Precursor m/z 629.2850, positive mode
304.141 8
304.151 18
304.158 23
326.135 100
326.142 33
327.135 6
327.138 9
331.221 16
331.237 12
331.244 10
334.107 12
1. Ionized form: [2M+Na]+
2. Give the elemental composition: C17H21NO4
3. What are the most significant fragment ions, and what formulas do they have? 326.135 C17H21NNaO4+
4. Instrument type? Bruker timsTOF Pro 2
5. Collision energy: 20 eV
6. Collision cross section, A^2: 243.4
